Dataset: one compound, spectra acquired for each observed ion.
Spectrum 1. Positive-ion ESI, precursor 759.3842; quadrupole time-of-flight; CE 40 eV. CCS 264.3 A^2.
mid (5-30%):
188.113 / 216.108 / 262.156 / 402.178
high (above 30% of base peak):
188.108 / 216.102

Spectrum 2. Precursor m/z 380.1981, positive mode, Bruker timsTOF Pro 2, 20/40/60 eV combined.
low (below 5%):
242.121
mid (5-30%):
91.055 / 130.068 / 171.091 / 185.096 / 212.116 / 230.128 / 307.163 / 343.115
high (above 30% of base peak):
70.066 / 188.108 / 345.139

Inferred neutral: 379.1885 from 759.3842 as [2M+H]+, 379.1908 from 380.1981 as [M+H]+
- Identify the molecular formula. C22H25N3O3
- Main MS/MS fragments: from the [2M+H]+ precursor, 262.156 C14H20N3O2+, 216.102 C13H14NO2+, 188.108 C12H14NO+
- Chemical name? N-[3-(N-methylacetamido)phenyl]-1-(2-phenylacetyl)pyrrolidine-2-carboxamide
- What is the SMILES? CC(=O)N(C)c1cccc(NC(=O)C2CCCN2C(=O)Cc2ccccc2)c1
